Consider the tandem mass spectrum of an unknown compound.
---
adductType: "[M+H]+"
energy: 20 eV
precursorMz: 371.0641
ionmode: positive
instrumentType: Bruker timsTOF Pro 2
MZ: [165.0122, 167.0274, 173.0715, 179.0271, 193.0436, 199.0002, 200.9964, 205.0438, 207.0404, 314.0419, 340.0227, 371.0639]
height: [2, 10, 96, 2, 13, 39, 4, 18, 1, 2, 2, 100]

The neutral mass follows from [M+H]+ as 371.0641 - 1.0073 = 370.0568 Da.
Elemental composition C17H14N4O2S2 (+2.7 ppm, RDBE 13), picked from 180 formulas within 10 ppm.
The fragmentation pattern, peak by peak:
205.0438 C10H9N2OS+, loss of C7H6N2OS
199.0002 C7H7N2OS2+, loss of C10H8N2O
193.0436 C9H9N2OS+, loss of C8H6N2OS
173.0715 C10H9N2O+, loss of C7H6N2OS2
167.0274 C7H7N2OS+, loss of C10H8N2OS
Annotation: CC(Sc1nc2ccsc2c(=O)n1C)c1nc2ccccc2c(=O)[nH]1, C17H14N4O2S2
